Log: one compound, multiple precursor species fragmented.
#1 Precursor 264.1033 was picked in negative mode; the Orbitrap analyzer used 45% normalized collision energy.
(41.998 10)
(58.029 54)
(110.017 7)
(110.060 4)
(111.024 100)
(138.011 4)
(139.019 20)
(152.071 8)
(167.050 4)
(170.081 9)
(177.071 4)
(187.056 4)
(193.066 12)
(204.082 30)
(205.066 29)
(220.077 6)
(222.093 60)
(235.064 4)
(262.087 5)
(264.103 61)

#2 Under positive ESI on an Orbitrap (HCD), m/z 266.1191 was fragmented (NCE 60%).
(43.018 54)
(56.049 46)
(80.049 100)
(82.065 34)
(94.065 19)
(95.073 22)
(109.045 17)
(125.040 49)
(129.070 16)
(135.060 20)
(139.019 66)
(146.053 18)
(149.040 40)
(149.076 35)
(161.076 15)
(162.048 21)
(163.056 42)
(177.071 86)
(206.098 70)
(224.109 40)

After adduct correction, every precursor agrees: 265.1106 from 264.1033 as [M-H]-, 265.1118 from 266.1191 as [M+H]+.
Q: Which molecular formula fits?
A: C14H16FNO3
Q: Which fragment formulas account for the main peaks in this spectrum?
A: from the [M+H]+ precursor, 206.098 C12H13FNO+, 177.071 C11H10FO+, 139.019 C7H4FO2+, 80.049 C5H6N+, 43.018 C2H3O+
Q: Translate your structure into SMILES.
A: CC(=O)N1CCC(C(=O)c2cc(F)ccc2O)CC1
